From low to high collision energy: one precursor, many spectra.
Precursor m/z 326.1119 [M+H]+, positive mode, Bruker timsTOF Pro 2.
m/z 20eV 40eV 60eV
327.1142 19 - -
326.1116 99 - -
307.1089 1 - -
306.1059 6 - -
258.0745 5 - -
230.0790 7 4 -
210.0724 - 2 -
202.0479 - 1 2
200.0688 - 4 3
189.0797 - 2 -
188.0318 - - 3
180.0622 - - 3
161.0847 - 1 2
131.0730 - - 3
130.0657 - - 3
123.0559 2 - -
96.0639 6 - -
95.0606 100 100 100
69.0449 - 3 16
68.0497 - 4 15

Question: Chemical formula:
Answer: C15H14F3N3O2
Question: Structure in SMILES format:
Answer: CC(C(=O)N1CCOc2c1cccc2C(F)(F)F)n1cccn1
